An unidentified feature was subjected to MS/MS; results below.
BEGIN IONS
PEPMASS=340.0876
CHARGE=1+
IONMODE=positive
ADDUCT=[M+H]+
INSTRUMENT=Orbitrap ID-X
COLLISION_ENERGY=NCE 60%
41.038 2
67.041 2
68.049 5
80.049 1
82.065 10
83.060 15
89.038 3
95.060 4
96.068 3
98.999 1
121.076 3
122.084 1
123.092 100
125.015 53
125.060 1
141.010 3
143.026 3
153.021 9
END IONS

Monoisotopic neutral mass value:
339.0808
Which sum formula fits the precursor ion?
C15H19ClN3O2S+
What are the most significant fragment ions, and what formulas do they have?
125.015 C7H6Cl+; 123.092 C7H11N2+; 95.060 C5H7N2+; 83.060 C4H7N2+; 68.049 C4H6N+
m/z 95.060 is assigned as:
C5H7N2+
Which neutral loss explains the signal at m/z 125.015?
C8H13N3O2S
Characteristic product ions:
125.015 = chlorobenzyl
Molecular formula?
C15H18ClN3O2S
How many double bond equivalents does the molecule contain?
8
What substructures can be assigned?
sulfonamide; benzene ring; imidazole; aryl chloride
Structure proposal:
Cc1c(Cl)cccc1S(=O)(=O)N1CC(Cn2ccnc2C)C1
Molecule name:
1-{[1-(3-chloro-2-methylbenzenesulfonyl)azetidin-3-yl]methyl}-2-methyl-1H-imidazole
